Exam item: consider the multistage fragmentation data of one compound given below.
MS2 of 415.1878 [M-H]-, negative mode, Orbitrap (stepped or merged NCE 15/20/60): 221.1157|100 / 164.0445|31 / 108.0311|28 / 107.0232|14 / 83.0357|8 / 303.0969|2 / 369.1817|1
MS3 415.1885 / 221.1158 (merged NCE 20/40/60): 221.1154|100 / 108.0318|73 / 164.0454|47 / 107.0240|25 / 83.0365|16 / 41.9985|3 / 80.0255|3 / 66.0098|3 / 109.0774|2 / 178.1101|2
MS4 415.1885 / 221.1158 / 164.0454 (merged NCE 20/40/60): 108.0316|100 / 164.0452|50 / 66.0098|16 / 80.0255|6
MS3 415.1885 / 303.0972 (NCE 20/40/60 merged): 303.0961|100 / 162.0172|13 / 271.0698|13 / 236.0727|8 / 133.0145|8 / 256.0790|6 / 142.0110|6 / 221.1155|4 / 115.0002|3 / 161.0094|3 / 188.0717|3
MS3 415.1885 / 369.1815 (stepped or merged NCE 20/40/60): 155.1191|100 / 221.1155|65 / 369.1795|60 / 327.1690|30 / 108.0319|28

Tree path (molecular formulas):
C23H23N6O2-, minus C14H10O gives C9H13N6O-, minus C4H9 gives C5H4N6O-
C23H23N6O2-, minus CH2O2 gives C22H21N6-
Q: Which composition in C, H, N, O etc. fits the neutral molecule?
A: C23H24N6O2
Q: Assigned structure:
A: CC(C)CC(NC(=O)Cc1ccc(-c2ccccc2)cc1)c1nc(-c2ncn[nH]2)no1
